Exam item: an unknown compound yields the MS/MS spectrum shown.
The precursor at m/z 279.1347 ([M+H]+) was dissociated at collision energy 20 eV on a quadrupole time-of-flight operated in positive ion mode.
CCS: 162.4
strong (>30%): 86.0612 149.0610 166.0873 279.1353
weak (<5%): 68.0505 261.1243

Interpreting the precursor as [M+H]+ gives M = 279.1347 - 1.0073, i.e. 278.1274 Da.
For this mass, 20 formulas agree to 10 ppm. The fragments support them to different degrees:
C11H19FN2O5 -1.4 ppm, 51%
C14H18N2O4 +2.8 ppm, 100%
C9H19ClN6O2 +5.8 ppm, 51%
C12H15FN6O -6.2 ppm, 75%
C8H19N6O3P +6.5 ppm, 100%
Tie-break: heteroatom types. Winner C14H18N2O4 (+2.8 ppm, RDBE 7); runner-up C8H19N6O3P needs more element kinds.
Interpretation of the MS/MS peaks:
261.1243 C14H17N2O3+, loss of water (H2O)
166.0873 C9H12NO2+, loss of C5H7NO2
149.0610 C9H9O2+, loss of C5H10N2O2
86.0612 C4H8NO+, loss of C10H11NO3
Likely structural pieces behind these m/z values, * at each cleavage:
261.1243 *C1CNC(C(=O)NCCc2ccc3c(c2)OCO3)C1
166.0873 *NCCc1ccc2c(c1)OCO2
149.0610 *CCc1ccc2c(c1)OCO2
86.0612 *C1CC(O)CN1
Verdict: O=C(NCCc1ccc2c(c1)OCO2)C1CC(O)CN1 (formula C14H18N2O4).
